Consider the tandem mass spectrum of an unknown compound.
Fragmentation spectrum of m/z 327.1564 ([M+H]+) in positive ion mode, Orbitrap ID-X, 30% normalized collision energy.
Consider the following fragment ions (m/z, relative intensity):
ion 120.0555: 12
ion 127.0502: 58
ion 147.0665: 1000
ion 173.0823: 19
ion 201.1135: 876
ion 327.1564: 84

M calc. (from [M+H]+): 327.1564 - 1.0073 = 326.1491 Da
The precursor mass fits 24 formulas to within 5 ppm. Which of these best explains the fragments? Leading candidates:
C16H18N6O2 0.0 ppm, 100%
C8H19F5N6O2 +0.5 ppm, 46%
C11H19ClN10 +2.6 ppm, 97%
C13H19FN6O3 -3.5 ppm, 100%
Tie-break: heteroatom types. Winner C16H18N6O2 (0.0 ppm, RDBE 11); runner-up C13H19FN6O3 needs more element kinds.
Going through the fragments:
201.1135 C11H13N4+, loss of C5H6N2O2
147.0665 C7H7N4+, loss of C9H12N2O2
127.0502 C5H7N2O2+, loss of C11H12N4
Pieces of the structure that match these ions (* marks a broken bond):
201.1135 *C1CCN(c2ccc3nccn3n2)CC1
127.0502 *Oc1ncc(OC)cn1
The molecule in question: 2-[(1-{imidazo[1,2-b]pyridazin-6-yl}piperidin-4-yl)oxy]-5-methoxypyrimidine (C16H18N6O2), SMILES COc1cnc(OC2CCN(c3ccc4nccn4n3)CC2)nc1.
